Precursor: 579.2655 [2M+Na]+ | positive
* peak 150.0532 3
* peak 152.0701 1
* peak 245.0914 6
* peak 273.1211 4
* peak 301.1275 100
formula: C13H18N4O3
precursor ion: C26H36N8NaO6+
groups: carboxylic acid, amide, piperidine
smiles: O=C(O)C1CCCN(C(=O)Cn2cc(C3CC3)nn2)C1
name: 1-[2-(4-cyclopropyl-1H-1,2,3-triazol-1-yl)acetyl]piperidine-3-carboxylic acid
instrument: Bruker timsTOF Pro 2
collision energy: 20/40/60 eV combined
ccs: 225.3
